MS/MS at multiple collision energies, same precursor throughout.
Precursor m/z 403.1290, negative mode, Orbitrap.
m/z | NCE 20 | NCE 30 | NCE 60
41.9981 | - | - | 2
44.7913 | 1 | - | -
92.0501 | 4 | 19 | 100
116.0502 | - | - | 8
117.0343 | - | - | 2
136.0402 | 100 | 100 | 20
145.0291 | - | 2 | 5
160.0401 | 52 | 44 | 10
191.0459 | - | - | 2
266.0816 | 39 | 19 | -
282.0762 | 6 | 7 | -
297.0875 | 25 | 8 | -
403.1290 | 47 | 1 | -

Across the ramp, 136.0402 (C7H6NO2-) is the base peak at the low end and 92.0501 (C6H6N-) at the high end.
Question: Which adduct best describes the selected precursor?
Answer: [M-H]-
Question: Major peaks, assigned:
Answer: 297.0875 C16H13N2O4-, 266.0816 C16H12NO3-, 160.0401 C9H6NO2-, 136.0402 C7H6NO2-, 92.0501 C6H6N-
Question: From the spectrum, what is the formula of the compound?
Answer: C23H20N2O5
Question: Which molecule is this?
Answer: bentiromide
Question: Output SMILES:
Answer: O=C(O)c1ccc(NC(=O)C(Cc2ccc(O)cc2)NC(=O)c2ccccc2)cc1
